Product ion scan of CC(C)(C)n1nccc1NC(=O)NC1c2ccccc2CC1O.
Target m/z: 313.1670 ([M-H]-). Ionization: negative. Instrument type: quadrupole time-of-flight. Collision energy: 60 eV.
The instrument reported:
strong (>30%): 82.042
medium (5-30%): 128.050 130.042 144.046 146.061
weak (<5%): 116.050
CCS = 181.2
